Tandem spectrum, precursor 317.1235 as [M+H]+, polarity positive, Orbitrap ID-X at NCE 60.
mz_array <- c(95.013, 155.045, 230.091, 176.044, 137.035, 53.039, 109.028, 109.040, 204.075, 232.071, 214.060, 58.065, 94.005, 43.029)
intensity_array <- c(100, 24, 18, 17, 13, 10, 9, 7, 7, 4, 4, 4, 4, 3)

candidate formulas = C12H20ClF3N2O2 (-1.0 ppm), C15H24O3S2 (-1.5 ppm), C9H25N4O2PS2 (+1.8 ppm), C11H21FO9 (-2.3 ppm), C15H16N4O4 (-2.9 ppm); 23 CHNOPSFCl formulas within 5 ppm
formula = C15H16N4O4
smiles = Cn1nc(C(=O)N2CCN(C(=O)c3ccco3)CC2)ccc1=O
